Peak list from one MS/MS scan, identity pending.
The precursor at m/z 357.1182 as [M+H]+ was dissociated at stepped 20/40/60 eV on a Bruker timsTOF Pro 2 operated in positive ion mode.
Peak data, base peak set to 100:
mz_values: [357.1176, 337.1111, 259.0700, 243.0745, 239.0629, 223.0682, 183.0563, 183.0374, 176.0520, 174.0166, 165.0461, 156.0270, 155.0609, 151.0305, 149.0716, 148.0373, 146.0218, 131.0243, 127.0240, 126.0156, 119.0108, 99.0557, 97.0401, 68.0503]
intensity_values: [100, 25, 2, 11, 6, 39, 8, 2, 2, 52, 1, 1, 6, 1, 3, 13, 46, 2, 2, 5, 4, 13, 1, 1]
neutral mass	356.1096
formula	C15H15F3N4O3
rdbe	9
smiles	Cn1cc(OC2CN(C(=O)c3ccncc3C(F)(F)F)CC2O)cn1
